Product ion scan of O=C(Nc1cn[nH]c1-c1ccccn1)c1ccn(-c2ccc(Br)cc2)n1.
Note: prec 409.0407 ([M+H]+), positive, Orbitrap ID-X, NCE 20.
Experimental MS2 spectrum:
Abundant (30-100%)	409.040
Less abundant (5-30%)	391.030, 266.976
Low abundance (0-5%)	248.967
